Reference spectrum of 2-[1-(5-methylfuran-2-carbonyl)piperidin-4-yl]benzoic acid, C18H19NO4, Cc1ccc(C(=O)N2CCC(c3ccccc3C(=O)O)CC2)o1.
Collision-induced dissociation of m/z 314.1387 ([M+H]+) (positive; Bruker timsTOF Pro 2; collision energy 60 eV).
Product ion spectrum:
s 30-100% at m/z 109.029 [C6H5O2+].
m 5-30% at m/z 128.062 [C10H8+] / 115.055 [C9H7+].
w 0-5% at m/z 127.055 [C10H7+] / 117.070 [C9H9+] / 91.055 [C7H7+].
CCS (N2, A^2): 175.8
